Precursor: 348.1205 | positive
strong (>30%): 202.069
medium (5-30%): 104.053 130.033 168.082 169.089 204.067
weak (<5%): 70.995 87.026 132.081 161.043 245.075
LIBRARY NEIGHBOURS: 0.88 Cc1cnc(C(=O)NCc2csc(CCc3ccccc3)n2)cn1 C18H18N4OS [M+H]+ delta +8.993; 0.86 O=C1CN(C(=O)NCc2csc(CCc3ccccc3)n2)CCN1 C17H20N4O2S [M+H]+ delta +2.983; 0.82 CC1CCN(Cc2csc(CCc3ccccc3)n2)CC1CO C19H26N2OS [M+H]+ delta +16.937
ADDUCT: [M+H]+
NEUTRAL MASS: 347.1126
FORMULA: C17H21N3OS2
PRECURSOR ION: C17H22N3OS2+
FRAGMENTS: 245.075 C13H13N2OS+, 202.069 C12H12NS+, 130.033 C5H8NOS+, 104.053 C4H10NS+, 70.995 C3H3S+
SMILES: O=C(NCc1csc(CCc2ccccc2)n1)N1CCSCC1
NAME: N-{[2-(2-phenylethyl)-1,3-thiazol-4-yl]methyl}thiomorpholine-4-carboxamide
INSTRUMENT: Bruker timsTOF Pro 2
COLLISION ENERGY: 40 eV
CCS: 180.4
